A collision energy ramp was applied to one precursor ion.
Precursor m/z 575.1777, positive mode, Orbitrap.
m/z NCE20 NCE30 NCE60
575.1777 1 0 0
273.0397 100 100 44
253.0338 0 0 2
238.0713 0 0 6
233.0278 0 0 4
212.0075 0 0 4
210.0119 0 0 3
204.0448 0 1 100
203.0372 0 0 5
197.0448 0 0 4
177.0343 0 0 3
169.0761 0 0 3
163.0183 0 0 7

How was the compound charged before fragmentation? [M+H]+
Top-ranked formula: C27H26ClF3N6O3
Proposed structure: CCOC(=O)C(N)Cc1ccc(-c2cc(OC(c3ccc(Cl)cc3-n3ccc(C)n3)C(F)(F)F)nc(N)n2)cc1
Which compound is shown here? Telotristat ethyl
